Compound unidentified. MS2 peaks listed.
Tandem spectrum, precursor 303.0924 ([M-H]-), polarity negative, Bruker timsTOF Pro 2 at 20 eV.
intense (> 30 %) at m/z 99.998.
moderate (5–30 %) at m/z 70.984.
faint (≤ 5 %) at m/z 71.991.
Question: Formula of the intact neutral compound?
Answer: C14H16N4O2S
Question: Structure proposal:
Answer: n1cc(NC(=O)NC(c2ccc(OC)cc2)C2CC2)sn1
